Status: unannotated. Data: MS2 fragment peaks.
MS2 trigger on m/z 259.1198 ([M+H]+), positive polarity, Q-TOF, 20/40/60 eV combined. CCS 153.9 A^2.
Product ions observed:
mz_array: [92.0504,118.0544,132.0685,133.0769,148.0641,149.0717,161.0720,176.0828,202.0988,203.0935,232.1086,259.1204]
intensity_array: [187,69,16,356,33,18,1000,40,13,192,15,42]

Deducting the [M+H]+ adduct from the precursor gives 259.1198 - 1.0073 = 258.1125 Da.
We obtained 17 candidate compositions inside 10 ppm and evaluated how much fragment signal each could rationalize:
C10H15FN4O3 -1.1 ppm, 34%
C11H19N2O3P -3.1 ppm, 31%
C13H14N4O2 +3.3 ppm, 85%
C8H15ClN8 +6.6 ppm, 29%
C10H18N4O2S -9.8 ppm, 31%
C13H14N4O2 (+3.3 ppm, RDBE 9) gives the best fit to the product ions.
Main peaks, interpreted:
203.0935 C10H11N4O+, loss of C3H4O
161.0720 C9H9N2O+, loss of C4H6N2O
148.0641 C8H8N2O+, loss of C5H7N2O
133.0769 C8H9N2+, loss of C5H6N2O2
118.0544 C7H6N2+, loss of C6H9N2O2
Interpreted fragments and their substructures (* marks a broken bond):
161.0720 *Cn1c(=O)n(C)c2ccccc21
148.0641 *n1c(=O)n(C)c2ccccc21
This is 1-[(5-ethyl-1,2,4-oxadiazol-3-yl)methyl]-3-methyl-2,3-dihydro-1H-1,3-benzodiazol-2-one (C13H14N4O2): CCc1nc(Cn2c(=O)n(C)c3ccccc32)no1
